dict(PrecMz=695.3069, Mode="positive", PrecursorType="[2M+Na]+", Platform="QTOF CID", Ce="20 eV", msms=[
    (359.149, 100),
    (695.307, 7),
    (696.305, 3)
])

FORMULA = C19H20N4O2
PRECURSOR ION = C38H40N8NaO4+
FRAGMENTS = 359.149 C19H20N4NaO2+
